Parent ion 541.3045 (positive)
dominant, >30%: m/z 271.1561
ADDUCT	[2M+H]+
FORMULA	C15H18N4O
INSTRUMENT	Bruker timsTOF Pro 2
COLLISION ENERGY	20 eV
CCS	226.1
